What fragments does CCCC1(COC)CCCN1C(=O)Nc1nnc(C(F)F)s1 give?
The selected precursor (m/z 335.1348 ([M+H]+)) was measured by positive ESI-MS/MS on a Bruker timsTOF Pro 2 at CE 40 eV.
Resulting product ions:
102.0553[30]
109.1016[30]
124.1127[100]
126.1286[47]
128.0711[88]
152.1076[33]
177.9890[58]
184.1339[88]
